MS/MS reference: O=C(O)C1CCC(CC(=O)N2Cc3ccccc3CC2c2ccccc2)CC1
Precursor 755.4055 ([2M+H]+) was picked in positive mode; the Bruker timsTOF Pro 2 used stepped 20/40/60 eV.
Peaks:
<pre>
378.207,100
332.203,26
210.129,10
193.100,9
360.200,5
</pre>
Collision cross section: 279.9
